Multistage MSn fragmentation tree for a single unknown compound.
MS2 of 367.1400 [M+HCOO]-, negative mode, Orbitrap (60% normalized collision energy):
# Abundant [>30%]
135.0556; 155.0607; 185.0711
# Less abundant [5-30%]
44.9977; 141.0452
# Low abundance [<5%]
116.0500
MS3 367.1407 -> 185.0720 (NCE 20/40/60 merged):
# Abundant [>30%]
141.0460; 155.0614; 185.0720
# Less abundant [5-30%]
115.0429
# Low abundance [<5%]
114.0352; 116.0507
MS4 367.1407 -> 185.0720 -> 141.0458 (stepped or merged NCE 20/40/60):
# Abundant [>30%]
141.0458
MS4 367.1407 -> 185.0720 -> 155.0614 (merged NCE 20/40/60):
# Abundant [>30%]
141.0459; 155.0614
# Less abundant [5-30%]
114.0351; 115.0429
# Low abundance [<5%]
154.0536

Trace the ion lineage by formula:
C19H19N4O4- -(C8H10N2O3)-> C11H9N2O- -(C2H4O)-> C9H5N2-
C19H19N4O4- -(C8H10N2O3)-> C11H9N2O- -(CH2O)-> C10H7N2-
Which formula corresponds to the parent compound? C18H18N4O2
Putative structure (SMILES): c12cc[nH]c1cc(C(=O)NCCn1cnc(C3CC3)cc1=O)cc2
